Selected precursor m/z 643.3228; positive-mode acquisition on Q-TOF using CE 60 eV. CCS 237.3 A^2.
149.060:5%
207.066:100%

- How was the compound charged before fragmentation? [2M+H]+
- Neutral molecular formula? C17H23NO5
- Peak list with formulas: 207.066 C11H11O4+, 149.060 C9H9O2+
- Exam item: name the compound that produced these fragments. 2-[2,6-dimethyl-4-(5-methyl-1,4-oxazepane-4-carbonyl)phenoxy]acetic acid
- Molecular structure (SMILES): Cc1cc(C(=O)N2CCOCCC2C)cc(C)c1OCC(=O)O
